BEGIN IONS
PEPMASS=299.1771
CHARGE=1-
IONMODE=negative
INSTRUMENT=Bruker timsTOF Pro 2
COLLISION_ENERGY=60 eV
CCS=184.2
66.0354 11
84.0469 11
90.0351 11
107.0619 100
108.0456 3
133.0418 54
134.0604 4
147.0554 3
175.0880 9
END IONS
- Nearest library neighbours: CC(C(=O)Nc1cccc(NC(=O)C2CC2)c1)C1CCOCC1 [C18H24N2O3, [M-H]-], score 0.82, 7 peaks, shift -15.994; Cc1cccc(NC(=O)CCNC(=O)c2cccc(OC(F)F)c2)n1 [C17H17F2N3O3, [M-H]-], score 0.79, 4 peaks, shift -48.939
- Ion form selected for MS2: [M-H]-
- Formulas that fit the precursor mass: C15H25FN2O3 (-1.8 ppm), C18H24N2O2 (+2.0 ppm), C17H29ClO2 (-4.1 ppm); 16 CHNOPSFCl formulas within 10 ppm
- State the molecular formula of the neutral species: C18H24N2O2
- Resolved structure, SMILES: C(C(=O)Nc1cccc(NC(=O)C2CC2)c1)C1CCCCC1
- Name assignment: N-[3-(2-cyclohexylacetamido)phenyl]cyclopropanecarboxamide
